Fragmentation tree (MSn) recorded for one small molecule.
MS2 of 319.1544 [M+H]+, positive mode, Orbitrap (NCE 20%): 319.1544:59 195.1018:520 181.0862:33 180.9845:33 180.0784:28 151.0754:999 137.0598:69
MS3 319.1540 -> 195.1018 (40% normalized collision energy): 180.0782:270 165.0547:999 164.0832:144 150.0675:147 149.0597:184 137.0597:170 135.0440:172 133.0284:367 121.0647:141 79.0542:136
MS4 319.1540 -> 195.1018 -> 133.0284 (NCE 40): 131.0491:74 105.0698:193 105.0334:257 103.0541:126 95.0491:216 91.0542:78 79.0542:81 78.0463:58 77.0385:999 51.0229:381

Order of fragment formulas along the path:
C18H23O5+ -(C7H8O2)-> C11H15O3+ -(C3H10O)-> C8H5O2+
Write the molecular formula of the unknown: C18H22O5
Compound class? Stilbenes
Biosynthetic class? Shikimates and Phenylpropanoids > Stilbenoids
What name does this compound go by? Erianin
Deduced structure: c1(CCc2ccc(OC)c(O)c2)cc(OC)c(OC)c(OC)c1
